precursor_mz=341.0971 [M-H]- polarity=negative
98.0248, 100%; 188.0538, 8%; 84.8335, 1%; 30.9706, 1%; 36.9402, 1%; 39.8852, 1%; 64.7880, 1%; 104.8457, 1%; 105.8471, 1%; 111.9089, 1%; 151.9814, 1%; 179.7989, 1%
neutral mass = 342.1038
candidate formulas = C11H18N8OS2 (-0.4 ppm), C18H18N2O3S (+1.6 ppm), C11H12F6N6 (+4.7 ppm), C15H16F2N2O5 (+4.8 ppm), C8H19ClF4N6S (+8.0 ppm); 87 CHNOPSFCl formulas within 10 ppm
formula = C18H18N2O3S
fragments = 188.0538 C11H10NS-, 98.0248 C4H4NO2-
smiles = Cc1ccsc1-c1cccc(NC(=O)CCN2C(=O)CCC2=O)c1
instrument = Bruker timsTOF Pro 2
collision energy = 60 eV
ccs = 191.1
